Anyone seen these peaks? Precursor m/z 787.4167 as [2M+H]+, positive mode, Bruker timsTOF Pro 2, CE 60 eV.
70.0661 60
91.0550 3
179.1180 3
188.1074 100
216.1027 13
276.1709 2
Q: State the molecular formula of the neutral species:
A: C23H27N3O3
Q: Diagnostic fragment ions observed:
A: 91.0550 = benzyl/tropylium; 70.0661 = pyrrolinium (proline/pyrrolidine immonium)
Q: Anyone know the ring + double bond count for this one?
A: 12
Q: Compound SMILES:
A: CC(C)NC(=O)c1ccc(NC(=O)C2CCCN2C(=O)Cc2ccccc2)cc1
Q: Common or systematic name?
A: 1-(2-phenylacetyl)-N-{4-[(propan-2-yl)carbamoyl]phenyl}pyrrolidine-2-carboxamide
